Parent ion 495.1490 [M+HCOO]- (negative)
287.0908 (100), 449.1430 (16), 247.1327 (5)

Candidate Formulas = C25H24FN2O3P (-0.1 ppm), C21H29F3O3S2 (-0.5 ppm), C20H27N4O4PS (+3.9 ppm), C22H26O10 (-4.0 ppm); 137 CHNOPSFCl formulas within 5 ppm
Formula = C22H26O10
Fragments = 449.1430 C22H25O10-; 287.0908 C16H15O5-
Rdbe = 10
Class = Flavonoid glycosides
Np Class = Shikimates and Phenylpropanoids; Flavonoids; Chalcones
Groups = ketone; phenol; alcohol; methoxy; glycoside; benzene ring
Smiles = COc1ccc(CCC(=O)c2c(O)cc(O)cc2OC2OC(CO)C(O)C(O)C2O)cc1
Name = 4-Methoxyphlorizin
Reported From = Iryanthera sagotiana
Instrument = Orbitrap ID-X
Collision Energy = NCE 15
